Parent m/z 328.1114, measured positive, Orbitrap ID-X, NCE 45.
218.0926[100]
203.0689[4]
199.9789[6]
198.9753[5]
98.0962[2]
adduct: [M+H]+
formula: C17H17N3O2S
precursor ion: C17H18N3O2S+
fragments: 218.0926 C11H12N3O2+, 203.0689 C10H9N3O2+
smiles: COc1cc2ncnc(N3CCc4sccc4C3)c2cc1OC
